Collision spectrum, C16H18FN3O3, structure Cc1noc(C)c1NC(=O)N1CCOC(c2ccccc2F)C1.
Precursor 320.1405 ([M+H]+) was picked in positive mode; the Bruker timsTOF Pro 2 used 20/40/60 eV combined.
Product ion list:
- 70.029 (rel. 15) "C3H4NO+"
- 72.045 (rel. 13) "C3H6NO+"
- 91.055 (rel. 10) "C7H7+"
- 109.045 (rel. 19) "C7H6F+"
- 137.066 (rel. 9) "C8H8FN+"
- 138.072 (rel. 9) "C8H9FN+"
- 139.054 (rel. 11)
- 164.087 (rel. 13) "C10H11FN+"
- 182.098 (rel. 100) "C10H13FNO+"
- 208.077 (rel. 53) "C11H11FNO2+"
- 320.141 (rel. 15) "C16H19FN3O3+"
